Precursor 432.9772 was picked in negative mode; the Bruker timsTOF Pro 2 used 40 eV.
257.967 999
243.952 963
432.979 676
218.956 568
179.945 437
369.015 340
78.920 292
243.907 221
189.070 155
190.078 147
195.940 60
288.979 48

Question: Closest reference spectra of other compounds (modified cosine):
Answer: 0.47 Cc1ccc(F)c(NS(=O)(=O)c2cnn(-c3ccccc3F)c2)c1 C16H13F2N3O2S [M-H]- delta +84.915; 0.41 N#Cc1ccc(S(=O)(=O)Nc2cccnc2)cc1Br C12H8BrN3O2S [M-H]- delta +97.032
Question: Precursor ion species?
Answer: [M-H]-
Question: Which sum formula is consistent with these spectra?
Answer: C17H12BrFN4O2S
Question: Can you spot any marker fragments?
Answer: 78.920 = bromide
Question: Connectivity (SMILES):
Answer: Cc1cc(NS(=O)(=O)c2cc(Br)cc(C#N)c2)n(-c2ccc(F)cc2)n1
Question: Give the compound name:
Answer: 3-bromo-5-cyano-N-[1-(4-fluorophenyl)-3-methyl-1H-pyrazol-5-yl]benzene-1-sulfonamide
